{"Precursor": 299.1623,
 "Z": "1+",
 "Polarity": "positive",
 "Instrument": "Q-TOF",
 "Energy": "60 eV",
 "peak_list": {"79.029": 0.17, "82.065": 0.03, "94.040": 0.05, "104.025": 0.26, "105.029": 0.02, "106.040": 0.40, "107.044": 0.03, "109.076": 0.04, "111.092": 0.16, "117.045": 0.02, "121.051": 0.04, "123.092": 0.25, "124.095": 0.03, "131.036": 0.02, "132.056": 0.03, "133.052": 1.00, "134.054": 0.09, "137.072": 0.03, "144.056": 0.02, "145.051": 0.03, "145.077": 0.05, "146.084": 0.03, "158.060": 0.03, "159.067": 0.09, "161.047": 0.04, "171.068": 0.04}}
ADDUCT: [M+H]+
FORMULA: C15H18N6O
FRAGMENTS: 133.052 C6H5N4+, 123.092 C7H11N2+, 106.040 C5H4N3+, 104.025 C5H2N3+, 79.029 C4H3N2+
SMILES: Cc1nn(C)c(C)c1C1OCCC1Nc1nccc(C#N)n1
